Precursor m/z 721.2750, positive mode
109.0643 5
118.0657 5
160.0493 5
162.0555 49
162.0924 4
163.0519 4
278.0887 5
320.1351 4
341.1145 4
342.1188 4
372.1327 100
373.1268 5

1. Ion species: [2M+Na]+
2. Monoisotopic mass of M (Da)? 349.1426
3. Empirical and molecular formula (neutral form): C20H19N3O3
4. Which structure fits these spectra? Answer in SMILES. n1oc(-c2cccnc2)cc1C(=O)N1CCCCc2c(OC)cccc21
5. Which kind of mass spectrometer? Bruker timsTOF Pro 2
6. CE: 60 eV
7. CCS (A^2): 273.9
